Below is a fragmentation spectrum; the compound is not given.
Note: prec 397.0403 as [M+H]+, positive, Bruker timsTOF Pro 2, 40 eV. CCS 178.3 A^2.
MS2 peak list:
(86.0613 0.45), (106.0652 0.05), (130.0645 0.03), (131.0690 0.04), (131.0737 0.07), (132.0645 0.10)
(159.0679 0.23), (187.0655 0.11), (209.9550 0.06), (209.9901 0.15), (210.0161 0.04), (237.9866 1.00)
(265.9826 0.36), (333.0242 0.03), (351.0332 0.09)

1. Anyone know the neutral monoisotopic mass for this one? 396.0321
2. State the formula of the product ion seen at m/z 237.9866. C10H9BrNO+
3. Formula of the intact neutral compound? C16H17BrN2O5
4. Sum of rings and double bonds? 9
5. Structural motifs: carboxylic acid; amide; lactam; benzene ring; morpholine; aryl bromide
6. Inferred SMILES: O1CCN(C(=O)C2CCN(c3ccccc3Br)C2=O)C(C(=O)O)C1
